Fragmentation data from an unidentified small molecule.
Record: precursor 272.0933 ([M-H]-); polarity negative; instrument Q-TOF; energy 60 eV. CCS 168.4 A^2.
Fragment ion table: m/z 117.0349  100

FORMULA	C15H15NO4
NAME	(1R,2S)-2-(1-benzofuran-2-amido)cyclopentane-1-carboxylic acid
SMILES	O=C(NC1CCCC1C(=O)O)c1cc2ccccc2o1
